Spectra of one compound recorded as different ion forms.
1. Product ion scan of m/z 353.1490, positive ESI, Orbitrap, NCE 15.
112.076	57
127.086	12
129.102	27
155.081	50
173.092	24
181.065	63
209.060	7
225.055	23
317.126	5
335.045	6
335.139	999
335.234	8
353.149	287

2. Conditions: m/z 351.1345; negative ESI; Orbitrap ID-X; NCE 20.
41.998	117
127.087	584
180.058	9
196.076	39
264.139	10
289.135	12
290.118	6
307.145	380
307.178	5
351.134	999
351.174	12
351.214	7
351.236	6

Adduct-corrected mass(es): 352.1417 from 353.1490 as [M+H]+, 352.1418 from 351.1345 as [M-H]-.
Formula	C20H20N2O4
Fragments	from the [M-H]- precursor, 307.145 C19H19N2O2-, 196.076 C13H10NO-, 127.087 C6H11N2O-, 41.998 CNO-
Smiles	NC(=O)C1CCN(C(=O)c2ccccc2-c2ccccc2C(=O)O)CC1
